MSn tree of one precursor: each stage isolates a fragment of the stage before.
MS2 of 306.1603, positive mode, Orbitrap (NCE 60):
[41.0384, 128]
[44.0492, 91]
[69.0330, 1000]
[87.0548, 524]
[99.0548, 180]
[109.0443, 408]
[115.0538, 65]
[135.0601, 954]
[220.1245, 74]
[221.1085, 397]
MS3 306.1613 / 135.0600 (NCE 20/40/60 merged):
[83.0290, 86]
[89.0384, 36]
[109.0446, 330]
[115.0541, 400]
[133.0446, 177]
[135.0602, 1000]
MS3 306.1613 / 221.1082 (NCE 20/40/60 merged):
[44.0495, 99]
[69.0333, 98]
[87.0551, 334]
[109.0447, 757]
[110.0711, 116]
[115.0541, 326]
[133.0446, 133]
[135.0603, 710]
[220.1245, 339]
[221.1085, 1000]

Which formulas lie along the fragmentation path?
C16H21FN3O2+, minus C7H13N3O2 gives C9H8F+
C16H21FN3O2+, minus C4H7NO gives C12H14FN2O+
Precursor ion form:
[M+H]+
Which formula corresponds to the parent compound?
C16H20FN3O2
Connectivity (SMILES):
O=C(NCC(Cc1cccc(F)c1)N1CCNC1=O)C1CC1
